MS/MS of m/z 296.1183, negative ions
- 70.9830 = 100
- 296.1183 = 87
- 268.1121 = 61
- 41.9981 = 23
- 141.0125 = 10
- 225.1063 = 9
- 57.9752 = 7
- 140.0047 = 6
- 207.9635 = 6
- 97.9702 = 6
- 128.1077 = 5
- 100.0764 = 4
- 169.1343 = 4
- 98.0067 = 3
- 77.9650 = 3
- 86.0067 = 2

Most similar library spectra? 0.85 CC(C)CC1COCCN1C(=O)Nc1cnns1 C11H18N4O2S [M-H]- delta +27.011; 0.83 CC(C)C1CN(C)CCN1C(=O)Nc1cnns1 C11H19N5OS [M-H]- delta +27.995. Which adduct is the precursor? [M-H]-. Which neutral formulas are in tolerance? C12H19N5O2S (-1.2 ppm), C12H25ClNO3P (-1.6 ppm), C9H17F2N5O4 (+2.4 ppm), C20H15N3 (-3.4 ppm); 13 CHNOPSFCl formulas within 5 ppm. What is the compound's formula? C12H19N5O2S. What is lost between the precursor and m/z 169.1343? C3HN3OS. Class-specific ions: 41.9981 = cyanate. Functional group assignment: amide; urea; piperazine. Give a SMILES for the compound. C1CN(C(=O)Nc2cnns2)CCN1C(=O)C(C)(C)C. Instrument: Orbitrap ID-X. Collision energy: NCE 20/30/60 merged.
